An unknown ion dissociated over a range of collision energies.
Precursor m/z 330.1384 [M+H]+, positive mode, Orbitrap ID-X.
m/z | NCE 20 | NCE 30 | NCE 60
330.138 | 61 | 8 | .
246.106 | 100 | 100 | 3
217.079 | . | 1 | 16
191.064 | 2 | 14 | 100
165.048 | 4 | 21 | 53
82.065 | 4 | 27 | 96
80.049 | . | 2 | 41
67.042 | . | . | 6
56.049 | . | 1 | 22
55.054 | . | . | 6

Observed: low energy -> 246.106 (C13H16N3S+) base peak; high energy -> 191.064 (C10H11N2S+) base peak.
1. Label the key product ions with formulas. 246.106 C13H16N3S+, 217.079 C12H13N2S+, 191.064 C10H11N2S+, 165.048 C8H9N2S+, 82.065 C5H8N+, 80.049 C5H6N+, 56.049 C3H6N+
2. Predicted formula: C16H19N5OS
3. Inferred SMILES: Cc1nnc(CN2CCN(c3nc4c(C)cccc4s3)CC2)o1
4. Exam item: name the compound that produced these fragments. 4-methyl-2-{4-[(5-methyl-1,3,4-oxadiazol-2-yl)methyl]piperazin-1-yl}-1,3-benzothiazole
